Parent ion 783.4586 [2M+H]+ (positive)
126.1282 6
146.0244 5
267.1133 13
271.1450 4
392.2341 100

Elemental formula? C24H29N3O2
Substructures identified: amide; urea; benzene ring
Molecular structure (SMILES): O=C(NCCc1ccccc1)c1ccc(NC(=O)N2CCCC3(CC2)CC3)cc1
Which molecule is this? N-{4-[(2-phenylethyl)carbamoyl]phenyl}-6-azaspiro[2.6]nonane-6-carboxamide
Which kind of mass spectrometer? Bruker timsTOF Pro 2
Collision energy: 20/40/60 eV combined
Collision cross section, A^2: 286.5
